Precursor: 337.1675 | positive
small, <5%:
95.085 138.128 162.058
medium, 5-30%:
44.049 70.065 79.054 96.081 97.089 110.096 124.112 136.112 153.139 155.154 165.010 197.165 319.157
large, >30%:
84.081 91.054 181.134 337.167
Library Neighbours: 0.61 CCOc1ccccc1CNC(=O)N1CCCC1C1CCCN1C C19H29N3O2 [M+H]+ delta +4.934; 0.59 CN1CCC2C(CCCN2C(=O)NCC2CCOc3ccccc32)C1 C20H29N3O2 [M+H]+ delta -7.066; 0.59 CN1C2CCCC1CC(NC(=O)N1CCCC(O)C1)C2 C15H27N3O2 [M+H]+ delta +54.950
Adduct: [M+H]+
Candidate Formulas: C9H21FN10OS (-0.7 ppm), C18H25ClN2O2 (-0.7 ppm), C13H25ClF4N2O (+3.2 ppm); 20 CHNOPSFCl formulas within 5 ppm
Formula: C18H25ClN2O2
Smiles: CN1CCCC1C1CCCN1C(=O)CC(O)c1ccc(Cl)cc1
Instrument: Orbitrap ID-X
Collision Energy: merged NCE 20/30/45/60
